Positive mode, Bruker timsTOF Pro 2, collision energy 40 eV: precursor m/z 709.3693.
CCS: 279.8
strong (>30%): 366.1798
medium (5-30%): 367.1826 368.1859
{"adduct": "[2M+Na]+", "neutral_mass": "343.1896", "formula": "C19H25N3O3", "precursor_ion": "C38H50N6NaO6+", "fragments": "366.1798 C19H25N3NaO3+"}
